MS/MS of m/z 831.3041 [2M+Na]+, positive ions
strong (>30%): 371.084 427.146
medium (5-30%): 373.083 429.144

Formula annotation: C21H25FN2O3S
Which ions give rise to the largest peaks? 371.084 C17H17FN2NaO3S+
Give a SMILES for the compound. CC(C)(C)NS(=O)(=O)c1ccccc1CNC(=O)C1CC1c1ccc(F)cc1
Which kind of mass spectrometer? Bruker timsTOF Pro 2
Energy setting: 60 eV
CCS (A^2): 288.5
